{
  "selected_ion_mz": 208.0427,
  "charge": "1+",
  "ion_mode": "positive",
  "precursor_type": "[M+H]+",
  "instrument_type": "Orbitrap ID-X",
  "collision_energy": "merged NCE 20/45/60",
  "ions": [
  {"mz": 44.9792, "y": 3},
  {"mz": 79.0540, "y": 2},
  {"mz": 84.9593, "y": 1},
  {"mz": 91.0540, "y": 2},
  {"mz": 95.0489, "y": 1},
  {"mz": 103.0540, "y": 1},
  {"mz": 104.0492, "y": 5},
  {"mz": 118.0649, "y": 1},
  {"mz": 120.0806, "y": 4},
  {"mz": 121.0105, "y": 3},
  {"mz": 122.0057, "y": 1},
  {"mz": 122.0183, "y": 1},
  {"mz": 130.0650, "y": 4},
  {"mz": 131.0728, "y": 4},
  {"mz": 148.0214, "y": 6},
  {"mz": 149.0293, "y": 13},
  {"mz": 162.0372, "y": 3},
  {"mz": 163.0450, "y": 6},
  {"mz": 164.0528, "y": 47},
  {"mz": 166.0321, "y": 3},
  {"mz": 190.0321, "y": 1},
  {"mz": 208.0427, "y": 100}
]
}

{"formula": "C10H9NO2S", "smiles": "Cc1cc(C)c2cc(C(=O)O)sc2n1"}
